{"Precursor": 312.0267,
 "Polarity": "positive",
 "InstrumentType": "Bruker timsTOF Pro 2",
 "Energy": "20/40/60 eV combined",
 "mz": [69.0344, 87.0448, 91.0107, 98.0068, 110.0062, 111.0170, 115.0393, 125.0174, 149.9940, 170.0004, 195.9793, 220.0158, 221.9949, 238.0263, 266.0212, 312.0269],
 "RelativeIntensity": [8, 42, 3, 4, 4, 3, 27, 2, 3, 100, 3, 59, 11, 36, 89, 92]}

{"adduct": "[M+H]+", "neutral_mass": "311.0188", "candidate_formulas": "C6H9F4N3O5S (-1.5 ppm), C9H8F3N3O4S (+2.1 ppm), C14H11ClFNO2S (+3.6 ppm), C15H3F6N (+7.9 ppm), C10H7FN5O4P (-8.2 ppm); 77 CHNOPSFCl formulas within 10 ppm", "formula": "C9H8F3N3O4S", "precursor_ion": "C9H9F3N3O4S+", "fragments": "266.0212 C8H7F3N3O2S+; 115.0393 C5H7O3+; 87.0448 C4H7O2+; 69.0344 C4H5O+", "smiles": "O=C(O)C1CCC(C(=O)Nc2nnc(C(F)(F)F)s2)O1"}
